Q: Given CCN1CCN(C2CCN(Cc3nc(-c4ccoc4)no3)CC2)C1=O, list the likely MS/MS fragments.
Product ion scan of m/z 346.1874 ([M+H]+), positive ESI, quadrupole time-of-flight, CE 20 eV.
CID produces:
above 30% of base peak:
167.1187, 210.1608, 346.1880
5-30%:
96.0816
Collision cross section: 184.1
